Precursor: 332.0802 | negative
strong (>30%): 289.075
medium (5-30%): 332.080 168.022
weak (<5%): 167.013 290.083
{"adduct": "[M-H]-", "formula": "C16H16ClN3O3", "precursor_ion": "C16H15ClN3O3-", "fragments": "289.075 C15H14ClN2O2-, 168.022 C8H7ClNO-", "neutral_losses": "CHNO (isocyanic acid) to 289.075", "groups": "methoxy; urea; benzene ring; pyridine; aryl chloride", "smiles": "c1(OC)ccncc1CNC(=O)NC1COc2cccc(Cl)c21", "instrument": "Bruker timsTOF Pro 2", "collision_energy": "20 eV", "ccs": "170.9"}
